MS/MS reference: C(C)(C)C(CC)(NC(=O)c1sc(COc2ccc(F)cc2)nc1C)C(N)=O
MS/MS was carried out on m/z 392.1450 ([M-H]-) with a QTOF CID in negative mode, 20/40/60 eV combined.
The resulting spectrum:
+++, 30-100%: 111.0239, 126.0431, 169.0984, 392.1453. ++, 5-30%: 125.0354, 140.0589, 150.0361, 222.0396, 281.1207. +, 0-5%: 70.9952, 91.0181, 202.0333.
